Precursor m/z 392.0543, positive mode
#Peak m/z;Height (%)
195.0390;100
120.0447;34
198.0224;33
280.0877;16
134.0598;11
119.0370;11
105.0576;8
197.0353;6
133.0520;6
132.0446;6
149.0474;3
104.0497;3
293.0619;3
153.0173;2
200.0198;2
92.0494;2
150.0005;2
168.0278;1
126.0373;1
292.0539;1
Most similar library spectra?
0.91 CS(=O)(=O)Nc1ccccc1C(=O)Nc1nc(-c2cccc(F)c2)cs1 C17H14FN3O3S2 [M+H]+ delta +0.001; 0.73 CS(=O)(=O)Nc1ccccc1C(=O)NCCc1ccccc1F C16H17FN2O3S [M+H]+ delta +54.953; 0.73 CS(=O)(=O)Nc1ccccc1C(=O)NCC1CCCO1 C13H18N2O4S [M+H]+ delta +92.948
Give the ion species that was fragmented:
[M+H]+
Formula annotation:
C17H14FN3O3S2
The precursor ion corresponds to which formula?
C17H15FN3O3S2+
Note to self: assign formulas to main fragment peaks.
198.0224 C8H8NO3S+, 195.0390 C9H8FN2S+, 120.0447 C7H6NO+, 119.0370 C7H5NO+
What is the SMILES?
CS(=O)(=O)Nc1ccccc1C(=O)Nc1nc(-c2ccccc2F)cs1
MS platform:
Bruker timsTOF Pro 2
CE:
40 eV
CCS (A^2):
183.2
